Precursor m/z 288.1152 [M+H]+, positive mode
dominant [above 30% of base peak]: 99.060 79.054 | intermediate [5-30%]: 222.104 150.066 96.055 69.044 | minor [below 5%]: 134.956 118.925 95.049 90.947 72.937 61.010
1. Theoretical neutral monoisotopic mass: 287.1081
2. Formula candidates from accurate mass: C10H17F4N3S (0.0 ppm), C12H15F2N3O3 (-0.8 ppm), C16H18NO2P (+1.4 ppm), C15H17N3OS (-4.6 ppm); 15 CHNOPSFCl formulas within 5 ppm
3. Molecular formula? C12H15F2N3O3
4. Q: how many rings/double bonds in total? 6
5. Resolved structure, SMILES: O=C(O)Cn1cc(NC(=O)C2CCC(F)(F)CC2)cn1
6. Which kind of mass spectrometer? Orbitrap ID-X
7. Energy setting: NCE 60
